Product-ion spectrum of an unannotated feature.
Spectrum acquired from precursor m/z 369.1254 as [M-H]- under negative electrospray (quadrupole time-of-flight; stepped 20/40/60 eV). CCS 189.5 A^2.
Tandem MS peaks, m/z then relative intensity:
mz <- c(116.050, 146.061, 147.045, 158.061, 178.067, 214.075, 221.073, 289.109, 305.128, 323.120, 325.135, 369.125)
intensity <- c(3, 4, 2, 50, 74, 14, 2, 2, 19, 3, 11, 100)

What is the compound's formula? C20H19FN2O4. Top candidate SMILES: O=C(NC(Cc1ccccc1)C(=O)O)c1cc(N2CCCC2=O)ccc1F.
